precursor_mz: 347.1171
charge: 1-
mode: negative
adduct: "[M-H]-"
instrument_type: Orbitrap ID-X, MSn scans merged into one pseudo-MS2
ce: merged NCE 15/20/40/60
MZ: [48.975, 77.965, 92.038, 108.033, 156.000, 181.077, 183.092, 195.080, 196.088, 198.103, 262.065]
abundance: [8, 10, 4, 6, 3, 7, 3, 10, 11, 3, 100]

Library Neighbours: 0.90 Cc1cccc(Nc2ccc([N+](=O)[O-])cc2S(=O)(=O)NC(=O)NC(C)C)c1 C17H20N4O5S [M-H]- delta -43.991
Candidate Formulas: C11H20F4N4O2S (+0.2 ppm), C11H27Cl2N4O2P (-1.4 ppm), C16H20N4O3S (-3.5 ppm), C17H26Cl2O3 (-4.4 ppm); 42 CHNOPSFCl formulas within 5 ppm
Formula: C16H20N4O3S
Fragments: 262.065 C12H12N3O2S-, 77.965 NO2S-, 48.975 HOS-
Rdbe: 9
Class: Organoheterocyclic compounds > Pyridines and derivatives > Pyridinesulfonamides
Groups: aniline nitrogen; sulfonamide; urea; benzene ring; pyridine
Smiles: Cc1cccc(Nc2ccncc2S(=O)(=O)NC(=O)NC(C)C)c1
Name: Torasemide
